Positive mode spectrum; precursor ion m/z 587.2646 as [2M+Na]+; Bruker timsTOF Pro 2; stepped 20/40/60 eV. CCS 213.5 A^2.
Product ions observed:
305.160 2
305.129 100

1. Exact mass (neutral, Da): 282.1380
2. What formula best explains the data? C14H19FN2O3
3. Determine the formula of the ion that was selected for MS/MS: C28H38F2N4NaO6+
